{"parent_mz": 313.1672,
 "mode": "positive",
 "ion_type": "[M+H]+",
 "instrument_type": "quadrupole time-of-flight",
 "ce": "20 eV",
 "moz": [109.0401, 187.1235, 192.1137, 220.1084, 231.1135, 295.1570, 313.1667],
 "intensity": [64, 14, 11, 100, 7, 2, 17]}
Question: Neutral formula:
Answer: C17H20N4O2
Question: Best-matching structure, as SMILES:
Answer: Cn1cc(C(=O)N2CCCC(C(=O)Nc3ccccc3)C2)cn1
